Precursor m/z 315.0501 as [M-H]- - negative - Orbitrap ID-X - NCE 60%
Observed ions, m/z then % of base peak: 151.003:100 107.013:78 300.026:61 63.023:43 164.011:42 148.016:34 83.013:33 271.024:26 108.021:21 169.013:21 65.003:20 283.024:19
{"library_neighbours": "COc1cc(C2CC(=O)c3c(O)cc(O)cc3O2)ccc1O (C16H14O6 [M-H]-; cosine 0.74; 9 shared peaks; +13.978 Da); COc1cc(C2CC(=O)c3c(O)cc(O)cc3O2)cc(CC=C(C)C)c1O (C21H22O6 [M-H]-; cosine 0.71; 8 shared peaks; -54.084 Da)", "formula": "C16H12O7", "rdbe": "11", "class": "Phenylpropanoids and polyketides / Flavonoids", "np_class": "Shikimates and Phenylpropanoids > Flavonoids", "smiles": "COc1ccc(-c2oc3cc(O)cc(O)c3c(=O)c2O)cc1O", "name": "Tamarixetin", "reported_from": "Ginkgo biloba, Chromolaena odorata, among others"}
